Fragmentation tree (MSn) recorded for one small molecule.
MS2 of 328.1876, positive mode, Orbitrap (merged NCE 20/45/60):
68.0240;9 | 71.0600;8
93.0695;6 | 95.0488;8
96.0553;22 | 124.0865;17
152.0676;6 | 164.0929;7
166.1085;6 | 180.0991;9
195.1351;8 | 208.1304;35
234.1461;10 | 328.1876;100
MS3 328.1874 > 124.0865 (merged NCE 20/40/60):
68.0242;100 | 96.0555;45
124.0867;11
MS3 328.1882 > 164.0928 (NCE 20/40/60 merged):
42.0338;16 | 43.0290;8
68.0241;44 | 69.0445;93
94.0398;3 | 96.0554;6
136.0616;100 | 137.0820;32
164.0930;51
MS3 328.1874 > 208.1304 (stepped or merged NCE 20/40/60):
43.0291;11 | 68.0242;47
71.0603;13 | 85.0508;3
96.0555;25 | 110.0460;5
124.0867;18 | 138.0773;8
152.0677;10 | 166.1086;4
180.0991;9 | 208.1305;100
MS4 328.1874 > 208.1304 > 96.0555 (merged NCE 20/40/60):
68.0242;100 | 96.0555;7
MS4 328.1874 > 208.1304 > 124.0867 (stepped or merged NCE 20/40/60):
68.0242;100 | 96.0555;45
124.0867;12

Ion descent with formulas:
C16H22N7O+ -(C9H12N2O)-> C7H10N5+
C16H22N7O+ -(C8H8O)-> C8H14N7+
{"adduct": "[M+H]+", "formula": "C16H21N7O", "smiles": "CCNc1nc(NCC)nc(N(C#N)CCOc2ccccc2)n1"}
